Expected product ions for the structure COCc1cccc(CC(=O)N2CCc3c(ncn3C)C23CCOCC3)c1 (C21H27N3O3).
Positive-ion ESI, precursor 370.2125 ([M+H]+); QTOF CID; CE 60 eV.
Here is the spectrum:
147.092 (100), 146.085 (98), 161.108 (91), 133.077 (91), 105.071 (79), 131.059 (54), 145.077 (48), 120.082 (44), 159.092 (37), 149.108 (33), 106.068 (24), 103.055 (23), 92.051 (21), 173.108 (19), 77.040 (18), 117.058 (17), 118.066 (17), 132.082 (17), 109.078 (16)
